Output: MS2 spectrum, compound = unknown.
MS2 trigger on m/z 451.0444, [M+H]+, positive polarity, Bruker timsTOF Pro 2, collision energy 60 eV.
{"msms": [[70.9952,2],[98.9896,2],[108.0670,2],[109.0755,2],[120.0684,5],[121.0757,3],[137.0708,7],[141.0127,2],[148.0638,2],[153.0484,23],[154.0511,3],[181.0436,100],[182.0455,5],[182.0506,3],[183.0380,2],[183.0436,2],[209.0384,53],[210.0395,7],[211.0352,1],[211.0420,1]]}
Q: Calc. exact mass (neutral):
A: 450.0361
Q: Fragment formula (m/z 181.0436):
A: C8H9N2OS+
Q: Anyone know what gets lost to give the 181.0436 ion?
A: C10H11BrN2O2
Q: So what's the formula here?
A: C18H19BrN4O3S
Q: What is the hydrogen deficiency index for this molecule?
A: 11
Q: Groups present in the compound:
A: amide, lactam, benzene ring, thiazole, aryl bromide
Q: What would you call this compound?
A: N-(2-bromophenyl)-2-{N-methyl-2-[2-(2-oxopyrrolidin-1-yl)-1,3-thiazol-4-yl]acetamido}acetamide
Q: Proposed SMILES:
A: N(C)(CC(=O)Nc1ccccc1Br)C(=O)Cc1csc(N2CCCC2=O)n1
